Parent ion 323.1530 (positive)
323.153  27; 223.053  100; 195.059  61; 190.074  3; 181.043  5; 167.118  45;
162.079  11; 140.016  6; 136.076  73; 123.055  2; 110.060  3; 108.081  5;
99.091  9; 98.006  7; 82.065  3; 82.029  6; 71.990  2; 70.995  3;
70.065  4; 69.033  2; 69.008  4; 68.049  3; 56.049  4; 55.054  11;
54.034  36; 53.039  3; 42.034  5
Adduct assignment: [M+H]+
So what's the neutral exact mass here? 322.1463
Formulas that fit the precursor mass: C13H24FN2O4P (-0.2 ppm), C15H22N4O2S (-1.9 ppm), C15H28ClO3P (-2.3 ppm), C15H19F5N2 (-3.5 ppm), C15H19FN4O3 (+5.0 ppm); 17 CHNOPSFCl formulas within 5 ppm
Top-ranked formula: C15H22N4O2S
Structure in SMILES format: Cc1nc2n(c(=O)c1C)C(CC(=O)N1CCN(C)CC1)CS2
Instrument: Orbitrap ID-X, MSn scans merged into one pseudo-MS2
Collision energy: merged NCE 20/30/40/60
